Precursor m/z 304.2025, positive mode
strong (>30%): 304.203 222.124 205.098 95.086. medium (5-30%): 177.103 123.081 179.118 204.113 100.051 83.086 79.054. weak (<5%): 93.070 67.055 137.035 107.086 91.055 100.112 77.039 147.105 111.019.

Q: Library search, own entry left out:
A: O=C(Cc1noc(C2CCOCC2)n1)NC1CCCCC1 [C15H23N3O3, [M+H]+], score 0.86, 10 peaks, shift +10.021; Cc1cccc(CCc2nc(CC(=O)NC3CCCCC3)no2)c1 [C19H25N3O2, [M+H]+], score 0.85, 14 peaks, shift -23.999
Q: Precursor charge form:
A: [M+H]+
Q: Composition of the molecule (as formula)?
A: C17H25N3O2
Q: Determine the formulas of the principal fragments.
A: 222.124 C11H16N3O2+, 205.098 C11H13N2O2+, 177.103 C10H13N2O+, 123.081 C8H11O+, 95.086 C7H11+
Q: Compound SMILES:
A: C1C2CCC(C2)C1c1nc(CC(=O)NC2CCCCC2)no1
Q: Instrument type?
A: Bruker timsTOF Pro 2
Q: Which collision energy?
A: 20/40/60 eV combined
Q: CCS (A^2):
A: 181.6
